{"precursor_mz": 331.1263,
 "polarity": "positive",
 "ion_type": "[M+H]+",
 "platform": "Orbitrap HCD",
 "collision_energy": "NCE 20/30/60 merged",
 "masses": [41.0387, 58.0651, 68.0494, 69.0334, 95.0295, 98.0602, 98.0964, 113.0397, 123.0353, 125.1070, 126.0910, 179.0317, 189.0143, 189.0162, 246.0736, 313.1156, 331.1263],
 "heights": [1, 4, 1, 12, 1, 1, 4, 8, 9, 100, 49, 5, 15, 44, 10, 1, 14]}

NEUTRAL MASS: 330.1191
PRECURSOR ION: C15H18F3N2O3+
FRAGMENTS: 189.0162 C8H4F3O2+, 126.0910 C7H12NO+, 125.1070 C7H13N2+
FORMULA: C15H17F3N2O3
RDBE: 7
GROUPS: amide, lactam, benzene ring, trifluoromethyl
SMILES: CC(CN1CCCC1=O)NC(=O)c1ccc(OC(F)(F)F)cc1
